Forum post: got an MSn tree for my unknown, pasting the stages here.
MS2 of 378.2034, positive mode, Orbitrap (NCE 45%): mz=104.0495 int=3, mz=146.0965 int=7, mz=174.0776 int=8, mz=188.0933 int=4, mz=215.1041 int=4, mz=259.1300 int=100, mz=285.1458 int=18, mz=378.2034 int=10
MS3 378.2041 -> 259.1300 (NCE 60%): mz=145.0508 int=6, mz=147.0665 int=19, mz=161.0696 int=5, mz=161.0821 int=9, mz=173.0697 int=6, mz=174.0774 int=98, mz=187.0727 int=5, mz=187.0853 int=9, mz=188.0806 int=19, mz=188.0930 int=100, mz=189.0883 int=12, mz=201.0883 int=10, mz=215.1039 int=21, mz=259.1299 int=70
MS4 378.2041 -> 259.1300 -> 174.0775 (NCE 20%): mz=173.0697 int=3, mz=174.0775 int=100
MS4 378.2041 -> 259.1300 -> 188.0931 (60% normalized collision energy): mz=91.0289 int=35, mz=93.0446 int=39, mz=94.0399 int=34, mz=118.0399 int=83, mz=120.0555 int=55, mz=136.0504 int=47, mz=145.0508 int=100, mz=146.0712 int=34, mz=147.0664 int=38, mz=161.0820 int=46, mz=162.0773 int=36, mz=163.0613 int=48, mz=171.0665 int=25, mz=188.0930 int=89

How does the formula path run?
C20H24N7O+ -(C8H9N)-> C12H15N6O+ -(C4H7NO)-> C8H8N5+
C20H24N7O+ -(C8H9N)-> C12H15N6O+ -(C3H5NO)-> C9H10N5+
- What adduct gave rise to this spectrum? [M+H]+
- Based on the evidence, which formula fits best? C20H23N7O
- Please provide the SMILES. c1ccc(N2CCN(c3nc(N4CCOCC4)c4nccnc4n3)CC2)cc1
